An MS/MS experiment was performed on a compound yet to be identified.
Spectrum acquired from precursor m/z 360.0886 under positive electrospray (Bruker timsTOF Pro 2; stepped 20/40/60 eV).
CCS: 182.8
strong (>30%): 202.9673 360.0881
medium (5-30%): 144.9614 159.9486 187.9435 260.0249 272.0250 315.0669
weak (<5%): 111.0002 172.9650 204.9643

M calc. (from [M+H]+): 360.0886 - 1.0073 = 359.0813 Da
Exam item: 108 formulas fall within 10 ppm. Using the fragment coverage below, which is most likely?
C12H18N5O4PS -1.1 ppm, 89%
C7H18F4N5O3PS +2.5 ppm, 96%
C15H19Cl2N3O3 +2.7 ppm, 98%
C14H19ClN3O4P +3.2 ppm, 98%
Fragment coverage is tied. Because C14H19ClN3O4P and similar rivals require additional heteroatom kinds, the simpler C15H19Cl2N3O3 is chosen (+2.7 ppm; RDBE 7).
Sub-formulas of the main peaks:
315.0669 C14H17Cl2N2O2+, loss of formamide (or NH3 + CO) (CH3NO)
272.0250 C12H12Cl2NO2+, loss of C3H8N2O
260.0249 C11H12Cl2NO2+, loss of C4H8N2O
202.9673 C8H5Cl2O2+, loss of C7H15N3O
144.9614 C6H3Cl2+, loss of C9H17N3O3
111.0002 C6H4Cl+, loss of C9H16ClN3O3
Which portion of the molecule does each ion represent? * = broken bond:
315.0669 *CN1CCCN(C(=O)c2cc(Cl)c(Cl)cc2OC)CC1
202.9673 *C(=O)c1cc(Cl)c(Cl)cc1OC
144.9614 *c1cc(Cl)c(Cl)cc1*
So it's COc1cc(Cl)c(Cl)cc1C(=O)N1CCCN(CC(N)=O)CC1, which fits C15H19Cl2N3O3.
